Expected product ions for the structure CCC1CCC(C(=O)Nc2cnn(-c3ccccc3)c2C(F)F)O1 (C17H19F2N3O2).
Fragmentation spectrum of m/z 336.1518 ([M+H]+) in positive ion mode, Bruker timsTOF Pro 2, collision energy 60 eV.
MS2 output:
mz  rel. int. %  label
77.0392  29
79.0549  62
81.0705  100  C6H9+
104.0500  23
116.0500  30
141.0452  19  C9H5N2+
142.0527  21  C9H6N2+
143.0606  40  C9H7N2+
166.0465  16
170.0717  32  C10H8N3+
173.0512  32  C10H6FN2+
196.0511  22  C11H6N3O+
